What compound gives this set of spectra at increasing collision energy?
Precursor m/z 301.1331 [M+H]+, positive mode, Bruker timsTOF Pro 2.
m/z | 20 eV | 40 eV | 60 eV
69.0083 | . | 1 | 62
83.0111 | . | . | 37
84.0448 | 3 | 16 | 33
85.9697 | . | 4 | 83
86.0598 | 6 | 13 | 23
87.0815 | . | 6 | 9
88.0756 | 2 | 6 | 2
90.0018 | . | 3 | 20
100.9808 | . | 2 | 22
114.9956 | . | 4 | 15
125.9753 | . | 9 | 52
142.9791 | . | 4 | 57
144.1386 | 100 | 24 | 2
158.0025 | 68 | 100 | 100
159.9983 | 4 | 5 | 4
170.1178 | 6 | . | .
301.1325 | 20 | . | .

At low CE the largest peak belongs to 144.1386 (C8H18NO+); by high CE, 158.0025 (C4H4N3O2S+) is largest.
Assign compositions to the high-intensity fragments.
158.0025 C4H4N3O2S+, 144.1386 C8H18NO+, 125.9753 C3N3OS+, 114.9956 C3H3N2OS+, 100.9808 C2HN2OS+, 86.0598 C4H8NO+, 85.9697 C2NOS+, 84.0448 C4H6NO+
Candidate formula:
C12H20N4O3S
Inferred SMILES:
COc1nnc(NC(=O)N2CCCOC(C(C)C)C2)s1
